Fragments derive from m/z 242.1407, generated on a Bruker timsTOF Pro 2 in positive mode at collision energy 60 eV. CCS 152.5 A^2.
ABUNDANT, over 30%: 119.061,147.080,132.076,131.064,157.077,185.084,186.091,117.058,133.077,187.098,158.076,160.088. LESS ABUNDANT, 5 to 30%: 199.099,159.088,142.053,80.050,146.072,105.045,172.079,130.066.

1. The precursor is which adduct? [M+H]+
2. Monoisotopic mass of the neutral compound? 241.1327
3. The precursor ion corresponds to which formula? C13H16N5+
4. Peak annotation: 199.099 C11H11N4+
5. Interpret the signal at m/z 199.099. C11H11N4+
6. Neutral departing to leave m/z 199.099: C2H5N
7. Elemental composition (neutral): C13H15N5
8. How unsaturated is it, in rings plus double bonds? 9
9. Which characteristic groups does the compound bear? pyridine; pyrazole; pyrimidine
10. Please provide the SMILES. CNc1cc(C)nc2c3c(C)cc(C)nc3nn12
11. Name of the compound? N,4,11,13-tetramethyl-3,7,8,10-tetraazatricyclo[7.4.0.0,2,7]trideca-1,3,5,8,10,12-hexaen-6-amine
